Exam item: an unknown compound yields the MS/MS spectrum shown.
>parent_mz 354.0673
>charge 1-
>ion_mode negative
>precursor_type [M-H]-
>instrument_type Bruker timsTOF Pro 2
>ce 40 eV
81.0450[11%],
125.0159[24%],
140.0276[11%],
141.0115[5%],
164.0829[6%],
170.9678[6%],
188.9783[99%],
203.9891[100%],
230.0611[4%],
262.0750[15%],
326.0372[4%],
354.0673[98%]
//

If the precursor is [M-H]-, then M = 354.0673 + 1.0073 = 355.0746 Da.
Of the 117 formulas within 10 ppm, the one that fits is C15H18ClN3O3S (-3.3 ppm, RDBE 8).
Assign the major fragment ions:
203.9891 C7H7ClNO2S-, loss of C8H10N2O
188.9783 C7H6ClO2S-, loss of C8H11N3O
164.0829 C8H10N3O-, loss of C7H7ClO2S
125.0159 C7H6Cl-, loss of C8H11N3O3S
81.0450 C4H5N2-, loss of C11H12ClNO3S
Assigned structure Cc1c(Cl)cccc1S(=O)(=O)NC1CCOC1c1cnn(C)c1; molecular formula C15H18ClN3O3S.
